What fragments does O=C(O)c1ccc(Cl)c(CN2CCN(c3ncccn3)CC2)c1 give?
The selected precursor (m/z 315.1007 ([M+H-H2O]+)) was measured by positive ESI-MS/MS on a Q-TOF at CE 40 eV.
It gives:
197.085 (5)
180.058 (100)
178.043 (8)
152.026 (6)
145.089 (5)
144.081 (3)
140.026 (11)
138.011 (21)
130.066 (3)
119.024 (21)
117.057 (4)
111.000 (8)
Ion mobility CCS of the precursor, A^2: 181.8
